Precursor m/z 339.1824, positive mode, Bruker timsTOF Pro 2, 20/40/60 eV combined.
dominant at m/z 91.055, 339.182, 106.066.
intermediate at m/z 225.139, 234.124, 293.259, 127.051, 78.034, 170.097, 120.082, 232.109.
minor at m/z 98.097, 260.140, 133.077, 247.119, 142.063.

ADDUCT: [M+H]+
NEUTRAL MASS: 338.1743
FORMULA: C19H22N4O2
GROUPS: amide; imide; tertiary amine; urea; benzene ring; pyridine
SMILES: CC(c1ccccn1)N(CC(=O)N1CCNC1=O)Cc1ccccc1
